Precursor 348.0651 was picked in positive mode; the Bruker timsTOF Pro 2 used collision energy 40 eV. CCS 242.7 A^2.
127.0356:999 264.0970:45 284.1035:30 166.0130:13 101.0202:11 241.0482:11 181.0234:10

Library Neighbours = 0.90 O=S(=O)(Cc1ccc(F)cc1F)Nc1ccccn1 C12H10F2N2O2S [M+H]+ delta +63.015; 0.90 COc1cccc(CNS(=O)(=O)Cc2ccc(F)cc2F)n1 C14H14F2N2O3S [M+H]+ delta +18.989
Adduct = [M+H]+
Formula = C13H15F2N3O2S2
Groups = sulfonamide; benzene ring; aryl fluoride
Smiles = CC(C)Cc1nnc(NS(=O)(=O)Cc2ccc(F)cc2F)s1
